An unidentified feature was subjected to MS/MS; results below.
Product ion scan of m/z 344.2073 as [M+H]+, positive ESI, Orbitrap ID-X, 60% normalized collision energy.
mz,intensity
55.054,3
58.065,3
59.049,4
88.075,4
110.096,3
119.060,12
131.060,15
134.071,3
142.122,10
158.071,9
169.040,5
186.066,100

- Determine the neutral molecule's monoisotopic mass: 343.2008
- What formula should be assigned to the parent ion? C18H26N5O2+
- Annotate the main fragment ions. 186.066 C10H8N3O+, 131.060 C8H7N2+, 119.060 C7H7N2+
- Formula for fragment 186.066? C10H8N3O+
- Loss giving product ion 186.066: C8H18N2O
- Formula: C18H25N5O2
- In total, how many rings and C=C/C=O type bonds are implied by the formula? 9
- Substructure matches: amide, methoxy, tertiary amine, aniline nitrogen, benzene ring, piperidine, pyrazole
- 2D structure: C1(NC(=O)c2cnn(-c3ccccc3)c2N)CCN(CCOC)CC1
